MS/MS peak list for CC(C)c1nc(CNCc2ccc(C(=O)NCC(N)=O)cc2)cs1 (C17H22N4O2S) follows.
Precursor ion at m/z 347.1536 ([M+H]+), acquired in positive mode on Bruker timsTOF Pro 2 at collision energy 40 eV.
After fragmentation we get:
strong (>30%): 140.0532
medium (5-30%): 70.9956 105.0577 118.0419 118.0657 133.0531 146.0605 163.0875 191.0826
weak (<5%): 91.0548 119.0497 120.0812 132.0452 134.0600 174.0557 244.0798 245.1102
CCS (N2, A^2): 175.7
